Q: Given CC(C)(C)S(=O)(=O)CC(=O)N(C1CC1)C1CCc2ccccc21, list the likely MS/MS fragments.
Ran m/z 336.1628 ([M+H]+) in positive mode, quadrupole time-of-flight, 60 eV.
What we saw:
```text
84.046 0.05,
91.055 0.21,
98.061 0.10,
115.055 0.48,
117.071 1.00
```
Collision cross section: 178.1
